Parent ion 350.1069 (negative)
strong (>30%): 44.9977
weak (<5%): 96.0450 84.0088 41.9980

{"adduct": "[M+HCOO]-", "neutral_mass": "305.1086", "candidate_formulas": "C16H19NO3S (+0.4 ppm), C9H19N7OS2 (-1.8 ppm), C10H20N5O2PS (+3.8 ppm); 19 CHNOPSFCl formulas within 5 ppm", "formula": "C16H19NO3S", "diagnostic_ions": "41.9980 = cyanate", "smiles": "O=C(NCC(O)c1ccoc1)C1(c2cccs2)CCCC1", "instrument": "Orbitrap ID-X", "collision_energy": "NCE 60"}
